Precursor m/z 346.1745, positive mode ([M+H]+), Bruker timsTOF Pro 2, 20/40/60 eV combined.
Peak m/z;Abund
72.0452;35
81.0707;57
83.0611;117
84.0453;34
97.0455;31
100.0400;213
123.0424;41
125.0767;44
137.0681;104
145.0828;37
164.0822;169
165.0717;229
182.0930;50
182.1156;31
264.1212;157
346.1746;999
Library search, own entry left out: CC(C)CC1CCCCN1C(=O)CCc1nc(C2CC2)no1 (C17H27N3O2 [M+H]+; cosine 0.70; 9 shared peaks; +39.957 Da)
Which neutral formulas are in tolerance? C11H20FN9O3 (-0.3 ppm), C16H22F3N3O2 (+2.4 ppm), C18H23N3O4 (-4.7 ppm); 46 CHNOPSFCl formulas within 10 ppm
State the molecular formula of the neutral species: C16H22F3N3O2
SMILES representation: O=C(CCc1nc(C2CC2)no1)NC1CCCCC1CC(F)(F)F
